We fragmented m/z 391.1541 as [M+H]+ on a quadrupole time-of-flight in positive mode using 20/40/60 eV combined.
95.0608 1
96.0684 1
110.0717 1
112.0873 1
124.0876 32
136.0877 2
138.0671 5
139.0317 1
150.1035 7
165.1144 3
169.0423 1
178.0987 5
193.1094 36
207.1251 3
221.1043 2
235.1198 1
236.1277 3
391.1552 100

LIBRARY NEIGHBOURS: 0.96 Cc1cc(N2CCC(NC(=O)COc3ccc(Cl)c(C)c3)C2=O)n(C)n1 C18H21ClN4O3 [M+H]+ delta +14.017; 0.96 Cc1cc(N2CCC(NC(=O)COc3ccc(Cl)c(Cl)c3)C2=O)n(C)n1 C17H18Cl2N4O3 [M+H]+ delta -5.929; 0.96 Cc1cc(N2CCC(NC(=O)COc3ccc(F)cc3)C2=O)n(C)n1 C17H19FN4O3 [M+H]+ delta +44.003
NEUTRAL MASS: 390.1459
FORMULA: C19H23ClN4O3
SMILES: c1(OCC(=O)NC2CCN(c3cc(C)nn3C)C2=O)cc(C)c(Cl)c(C)c1
NAME: 2-(4-chloro-3,5-dimethylphenoxy)-N-[1-(1,3-dimethyl-1H-pyrazol-5-yl)-2-oxopyrrolidin-3-yl]acetamide
